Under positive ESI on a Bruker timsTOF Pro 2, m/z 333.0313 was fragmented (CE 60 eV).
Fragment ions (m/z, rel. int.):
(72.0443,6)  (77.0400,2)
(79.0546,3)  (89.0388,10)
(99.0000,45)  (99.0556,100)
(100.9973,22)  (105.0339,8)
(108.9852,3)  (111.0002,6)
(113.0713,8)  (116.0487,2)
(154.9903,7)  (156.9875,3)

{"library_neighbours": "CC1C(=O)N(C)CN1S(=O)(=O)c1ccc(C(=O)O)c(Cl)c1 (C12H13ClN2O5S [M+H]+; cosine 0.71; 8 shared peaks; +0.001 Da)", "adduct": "[M+H]+", "formula": "C12H13ClN2O5S", "precursor_ion": "C12H14ClN2O5S+", "diagnostic_ions": "105.0339 = benzoyl, 77.0400 = phenyl", "smiles": "CC1C(=O)N(C)CN1S(=O)(=O)c1ccc(C(=O)O)cc1Cl"}
